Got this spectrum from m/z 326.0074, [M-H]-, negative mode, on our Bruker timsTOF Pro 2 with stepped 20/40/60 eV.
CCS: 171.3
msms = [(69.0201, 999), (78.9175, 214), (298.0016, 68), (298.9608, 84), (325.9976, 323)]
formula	C11H11BrFN5O
precursor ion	C11H10BrFN5O-
diagnostic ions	78.9175 = bromide
groups	amide; benzene ring; aryl fluoride; aryl bromide
smiles	O=C(NCCn1cnnn1)c1cc(F)cc(Br)c1C
